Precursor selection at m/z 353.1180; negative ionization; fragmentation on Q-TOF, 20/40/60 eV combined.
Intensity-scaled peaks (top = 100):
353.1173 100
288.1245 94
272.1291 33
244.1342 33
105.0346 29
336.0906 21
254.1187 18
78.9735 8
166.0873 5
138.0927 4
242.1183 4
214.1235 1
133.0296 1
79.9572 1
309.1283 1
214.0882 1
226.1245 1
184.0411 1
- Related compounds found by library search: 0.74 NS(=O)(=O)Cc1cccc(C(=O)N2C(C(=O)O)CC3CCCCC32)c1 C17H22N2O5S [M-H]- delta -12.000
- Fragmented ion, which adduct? [M-H]-
- What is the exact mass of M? 354.1249
- Empirical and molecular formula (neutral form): C16H22N2O5S
- Annotate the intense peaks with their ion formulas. 336.0906 C16H18NO5S-; 272.1291 C16H18NO3-; 254.1187 C16H16NO2-; 244.1342 C15H18NO2-; 105.0346 C7H5O-
- Structural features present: carboxylic acid, amide, sulfonamide, benzene ring, piperidine
- Please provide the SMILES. NS(=O)(=O)Cc1cccc(C(=O)N2CCCCC2CCC(=O)O)c1
